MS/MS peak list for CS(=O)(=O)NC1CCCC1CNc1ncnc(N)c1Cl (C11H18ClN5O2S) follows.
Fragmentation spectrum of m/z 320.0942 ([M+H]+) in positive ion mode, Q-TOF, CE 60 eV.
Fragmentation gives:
TALL (> 30 %):
79.055 [C6H7+] 81.071 [C6H9+] 100.991 118.018 129.010 145.028 157.028
MEDIUM (5–30 %):
77.040 [C6H5+] 98.097 [C6H12N+] 117.010 127.007 144.021 144.035 158.036 169.028 [C6H6ClN4+] 171.044 185.061
SHORT (≤ 5 %):
95.050 128.000 [C4H3ClN3+] 183.043 [C7H8ClN4+]
Collision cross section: 167.1
